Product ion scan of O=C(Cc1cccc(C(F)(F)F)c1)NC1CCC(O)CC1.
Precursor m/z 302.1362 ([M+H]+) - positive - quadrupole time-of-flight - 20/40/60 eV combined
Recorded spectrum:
- big peaks (over 30%): 81.0704 [C6H9+]	159.0423 [C8H6F3+]	167.0310	184.0575	204.0637 [C9H9F3NO+]	302.1368 [C15H19F3NO2+]
- mid-size peaks (5 to 30%): 79.0546 [C6H7+]	98.0968 [C6H12N+]	109.0453 [C7H6F+]	116.0503	119.0292 [C8H4F+]	136.0557	284.1261 [C15H17F3NO+]
- small peaks (up to 5%): 141.0519	156.0628	166.0464 [C9H6F2N+]
CCS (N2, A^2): 169.6
